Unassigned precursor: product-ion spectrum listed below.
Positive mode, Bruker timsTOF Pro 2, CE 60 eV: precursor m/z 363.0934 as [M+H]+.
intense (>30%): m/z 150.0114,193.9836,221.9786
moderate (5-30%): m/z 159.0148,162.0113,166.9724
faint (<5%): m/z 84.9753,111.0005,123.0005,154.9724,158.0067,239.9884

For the [M+H]+ case the neutral comes to 363.0934 - 1.0073 = 362.0861 Da.
formula_candidates=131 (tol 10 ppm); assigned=C18H19ClN2O2S; error=+1.5 ppm; rdbe=10
Explained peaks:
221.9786 C10H5ClNOS+, loss of C8H15NO
193.9836 C9H5ClNS+, loss of C9H15NO2
159.0148 C9H5NS+, loss of C9H15ClNO2
158.0067 C9H4NS+, loss of C9H16ClNO2
Substructure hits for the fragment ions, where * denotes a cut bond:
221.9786 *C(=O)c1csc(-c2ccccc2Cl)n1
193.9836 *c1csc(-c2ccccc2Cl)n1
159.0148 *c1csc(-c2ccccc2*)n1
158.0067 *c1csc(-c2ccccc2*)n1
Output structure O=C(c1csc(-c2ccccc2Cl)n1)N1CCC2(CCCOC2)C1, formula C18H19ClN2O2S.
